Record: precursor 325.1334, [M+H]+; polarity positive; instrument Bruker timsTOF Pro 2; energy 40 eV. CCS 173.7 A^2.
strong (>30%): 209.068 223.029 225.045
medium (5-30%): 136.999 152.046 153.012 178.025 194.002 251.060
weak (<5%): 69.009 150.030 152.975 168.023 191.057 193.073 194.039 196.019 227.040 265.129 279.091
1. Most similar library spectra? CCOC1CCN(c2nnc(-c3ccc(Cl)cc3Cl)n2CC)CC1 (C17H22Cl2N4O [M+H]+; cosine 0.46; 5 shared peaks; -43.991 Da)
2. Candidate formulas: C14H20N4O3S (+1.6 ppm), C9H15F3N8O2 (-2.7 ppm), C12H17FN8S (-6.1 ppm); 50 CHNOPSFCl formulas within 10 ppm
3. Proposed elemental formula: C14H20N4O3S
4. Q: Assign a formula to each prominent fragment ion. 251.060 C10H11N4O2S+, 225.045 C8H9N4O2S+, 223.029 C8H7N4O2S+
5. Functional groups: alcohol, thioether, pyrimidine
6. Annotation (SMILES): Cc1nc(SCCO)c2c(=O)n(C)c(=O)n(CC(C)C)c2n1
